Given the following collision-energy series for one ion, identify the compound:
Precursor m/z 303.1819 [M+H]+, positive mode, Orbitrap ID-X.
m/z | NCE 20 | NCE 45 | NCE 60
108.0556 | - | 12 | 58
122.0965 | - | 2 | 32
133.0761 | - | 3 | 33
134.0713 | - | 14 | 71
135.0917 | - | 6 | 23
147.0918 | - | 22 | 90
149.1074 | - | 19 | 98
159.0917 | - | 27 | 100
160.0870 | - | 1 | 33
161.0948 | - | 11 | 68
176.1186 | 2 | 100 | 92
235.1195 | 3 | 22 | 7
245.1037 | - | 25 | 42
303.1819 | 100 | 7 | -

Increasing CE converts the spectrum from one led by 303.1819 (C16H23N4O2+) to one led by 159.0917 (C10H11N2+).
- Which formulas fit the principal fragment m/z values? 245.1037 C12H13N4O2+, 235.1195 C11H15N4O2+, 176.1186 C10H14N3+, 161.0948 C9H11N3+, 160.0870 C9H10N3+, 159.0917 C10H11N2+, 147.0918 C9H11N2+, 135.0917 C8H11N2+
- Neutral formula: C16H22N4O2
- Predicted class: Amino acids, peptides, and analogues
- Top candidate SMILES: C=CC(C)(C)c1[nH]cnc1C=C1NC(=O)C(C(C)C)NC1=O
- Any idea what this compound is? Aurantiamine
- Family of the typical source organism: Trichocomaceae
